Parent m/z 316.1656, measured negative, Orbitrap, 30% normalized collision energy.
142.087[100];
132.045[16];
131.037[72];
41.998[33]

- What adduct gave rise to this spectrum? [M-H]-
- Proposed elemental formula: C17H23N3O3
- What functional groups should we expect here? alcohol; urea; benzene ring
- Suggested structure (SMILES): Cc1noc(-c2ccccc2)c1NC(=O)NC(C)(C)C(C)(C)O
